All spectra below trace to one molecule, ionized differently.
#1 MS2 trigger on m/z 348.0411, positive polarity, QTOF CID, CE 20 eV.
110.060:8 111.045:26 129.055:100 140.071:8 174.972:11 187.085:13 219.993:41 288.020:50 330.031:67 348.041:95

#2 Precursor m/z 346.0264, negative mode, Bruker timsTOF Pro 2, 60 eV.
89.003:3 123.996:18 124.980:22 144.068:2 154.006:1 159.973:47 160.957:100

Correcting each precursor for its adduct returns 347.0338 from 348.0411 as [M+H]+, 347.0337 from 346.0264 as [M-H]-.
formula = C14H15Cl2NO5
fragments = from the [M+H]+ precursor, 330.031 C14H14Cl2NO4+, 288.020 C12H12Cl2NO3+, 219.993 C8H8Cl2NO2+, 129.055 C6H9O3+, 111.045 C6H7O2+
name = 2-{3-[2-(2,4-dichlorophenoxy)acetamido]oxolan-3-yl}acetic acid
smiles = O=C(O)CC1(NC(=O)COc2ccc(Cl)cc2Cl)CCOC1
